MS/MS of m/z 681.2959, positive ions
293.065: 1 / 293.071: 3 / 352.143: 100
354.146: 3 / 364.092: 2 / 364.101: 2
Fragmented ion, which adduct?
[2M+Na]+
Formula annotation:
C18H20FN3O2
Assigned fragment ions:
352.143 C18H20FN3NaO2+
RDBE:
10
Which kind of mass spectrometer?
Bruker timsTOF Pro 2
CE:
20/40/60 eV combined
CCS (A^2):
252.4
